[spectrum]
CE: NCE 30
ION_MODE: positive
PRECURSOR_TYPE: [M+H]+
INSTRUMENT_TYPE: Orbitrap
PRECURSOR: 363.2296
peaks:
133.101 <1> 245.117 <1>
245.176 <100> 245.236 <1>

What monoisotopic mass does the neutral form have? 362.2219
Assigned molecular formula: C21H26N6
Which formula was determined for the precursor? C21H27N6+
MS2 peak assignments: 245.176 C14H21N4+
Key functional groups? benzene ring; piperidine; pyrrolidine; imidazole; pyrimidine
Structure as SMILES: C1CCN(c2cc(N3CCCCC3)ncn2)C1Cn1cnc2ccccc21
